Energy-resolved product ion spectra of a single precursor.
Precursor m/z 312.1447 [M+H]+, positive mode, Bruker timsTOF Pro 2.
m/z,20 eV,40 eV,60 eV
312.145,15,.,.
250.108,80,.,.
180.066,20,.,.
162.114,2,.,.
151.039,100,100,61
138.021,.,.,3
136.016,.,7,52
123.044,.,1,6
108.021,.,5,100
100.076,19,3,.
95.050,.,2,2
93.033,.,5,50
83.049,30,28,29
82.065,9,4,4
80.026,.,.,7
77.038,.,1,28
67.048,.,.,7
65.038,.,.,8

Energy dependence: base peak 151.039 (C8H7O3+) at low CE -> 108.021 (C6H4O2+) at high CE.
Exercise: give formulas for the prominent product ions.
250.108 C13H16NO4+, 180.066 C9H10NO3+, 151.039 C8H7O3+, 136.016 C7H4O3+, 108.021 C6H4O2+, 100.076 C5H10NO+, 93.033 C6H5O+, 83.049 C5H7O+
Composition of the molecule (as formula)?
C15H21NO6
Which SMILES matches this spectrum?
COc1cccc(C(=O)NCC2(OCCO)CCOC2)c1O
